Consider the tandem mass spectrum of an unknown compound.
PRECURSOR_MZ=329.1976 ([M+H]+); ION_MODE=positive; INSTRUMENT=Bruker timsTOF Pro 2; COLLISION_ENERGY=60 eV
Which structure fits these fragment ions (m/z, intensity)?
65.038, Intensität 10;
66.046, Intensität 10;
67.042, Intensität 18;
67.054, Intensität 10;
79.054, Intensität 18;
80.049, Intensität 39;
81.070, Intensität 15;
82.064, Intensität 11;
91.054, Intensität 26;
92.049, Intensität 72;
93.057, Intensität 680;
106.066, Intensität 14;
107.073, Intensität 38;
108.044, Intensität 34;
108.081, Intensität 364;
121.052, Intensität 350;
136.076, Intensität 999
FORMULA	C18H24N4O2
SMILES	c1cn(C)c(CC)c1C(=O)N1CC2CCCC2(c2nc(C)no2)C1
